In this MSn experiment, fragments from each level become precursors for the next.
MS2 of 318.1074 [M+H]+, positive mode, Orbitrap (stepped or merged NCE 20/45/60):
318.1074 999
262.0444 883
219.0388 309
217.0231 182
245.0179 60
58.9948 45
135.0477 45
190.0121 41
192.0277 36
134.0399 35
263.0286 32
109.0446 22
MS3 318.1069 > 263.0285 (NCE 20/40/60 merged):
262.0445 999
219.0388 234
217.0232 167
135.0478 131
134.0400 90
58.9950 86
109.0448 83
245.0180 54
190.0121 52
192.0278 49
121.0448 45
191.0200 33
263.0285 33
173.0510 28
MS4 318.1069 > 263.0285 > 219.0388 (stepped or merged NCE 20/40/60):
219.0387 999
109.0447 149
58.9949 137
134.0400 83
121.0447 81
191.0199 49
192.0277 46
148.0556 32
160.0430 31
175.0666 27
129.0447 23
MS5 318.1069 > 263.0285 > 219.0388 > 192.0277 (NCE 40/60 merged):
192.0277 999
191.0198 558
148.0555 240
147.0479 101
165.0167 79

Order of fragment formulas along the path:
C16H17FN3OS+ -(CH10FN)-> C15H7N2OS+
{"formula": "C16H16FN3OS", "smiles": "CC(C)(C)NC(=O)c1csc2nc(-c3ccc(F)cc3)cn12"}
